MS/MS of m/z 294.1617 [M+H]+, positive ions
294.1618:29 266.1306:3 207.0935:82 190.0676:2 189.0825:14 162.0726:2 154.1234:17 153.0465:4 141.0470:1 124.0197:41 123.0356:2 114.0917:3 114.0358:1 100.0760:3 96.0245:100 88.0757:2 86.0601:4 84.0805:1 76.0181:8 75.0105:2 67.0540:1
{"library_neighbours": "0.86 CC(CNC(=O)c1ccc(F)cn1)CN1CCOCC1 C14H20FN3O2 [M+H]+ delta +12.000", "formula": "C15H20FN3O2", "precursor_ion": "C15H21FN3O2+", "fragments": "207.0935 C11H12FN2O+; 189.0825 C11H10FN2+; 154.1234 C9H16NO+; 153.0465 C7H6FN2O+; 124.0197 C6H3FNO+; 96.0245 C5H3FN+; 86.0601 C4H8NO+; 76.0181 C5H2N+", "diagnostic_ions": "100.0760 = methylene-morpholinium", "rdbe": "7", "groups": "amide, tertiary amine, pyridine, morpholine, pyrrolidine, aryl fluoride", "smiles": "c1cc(C(=O)N2CCC(N3CCOCC3)C2C)ncc1F", "instrument": "Bruker timsTOF Pro 2", "collision_energy": "20/40/60 eV combined", "ccs": "168.7"}
